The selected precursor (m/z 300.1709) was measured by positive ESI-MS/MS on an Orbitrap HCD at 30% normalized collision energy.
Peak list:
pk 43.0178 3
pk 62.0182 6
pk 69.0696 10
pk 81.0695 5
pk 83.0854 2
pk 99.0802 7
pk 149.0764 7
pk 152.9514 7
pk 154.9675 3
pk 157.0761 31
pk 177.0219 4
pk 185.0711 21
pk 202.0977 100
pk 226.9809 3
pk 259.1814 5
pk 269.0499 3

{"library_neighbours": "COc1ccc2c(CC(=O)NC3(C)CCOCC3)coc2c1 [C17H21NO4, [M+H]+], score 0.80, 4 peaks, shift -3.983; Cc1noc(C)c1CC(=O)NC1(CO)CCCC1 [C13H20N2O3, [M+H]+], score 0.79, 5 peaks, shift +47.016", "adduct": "[M+H]+", "candidate_formulas": "C9H23ClFN7O (-0.1 ppm), C17H21N3O2 (+0.8 ppm), C14H25ClF3N (+2.9 ppm), C14H22FN3O3 (-3.0 ppm); 11 CHNOPSFCl formulas within 5 ppm", "formula": "C17H21N3O2", "fragments": "202.0977 C11H12N3O+, 185.0711 C11H9N2O+, 157.0761 C10H9N2+", "rdbe": "9", "smiles": "CC1(NC(=O)Cc2cnn(-c3ccccc3)c2)CCOCC1"}
